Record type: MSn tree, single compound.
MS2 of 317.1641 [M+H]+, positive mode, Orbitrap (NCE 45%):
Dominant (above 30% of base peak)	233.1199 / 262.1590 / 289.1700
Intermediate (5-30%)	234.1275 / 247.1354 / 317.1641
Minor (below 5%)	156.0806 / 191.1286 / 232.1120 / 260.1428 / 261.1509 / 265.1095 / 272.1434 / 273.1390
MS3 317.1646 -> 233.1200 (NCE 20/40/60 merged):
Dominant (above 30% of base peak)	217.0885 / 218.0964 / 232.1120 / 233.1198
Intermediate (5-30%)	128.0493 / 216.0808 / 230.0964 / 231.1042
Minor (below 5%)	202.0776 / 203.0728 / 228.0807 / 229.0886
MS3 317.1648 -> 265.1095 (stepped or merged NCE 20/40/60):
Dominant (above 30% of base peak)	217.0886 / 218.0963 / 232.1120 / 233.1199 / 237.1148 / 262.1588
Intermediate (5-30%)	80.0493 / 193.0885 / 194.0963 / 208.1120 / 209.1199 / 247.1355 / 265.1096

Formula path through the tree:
C21H21N2O+ -(C4H6NO)-> C17H15N+
Neutral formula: C21H20N2O. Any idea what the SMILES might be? Cc1ccc(-c2cc(C(=O)NC3CC3)c3ccccc3n2)c(C)c1. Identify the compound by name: N-cyclopropyl-2-(2,4-dimethylphenyl)quinoline-4-carboxamide.
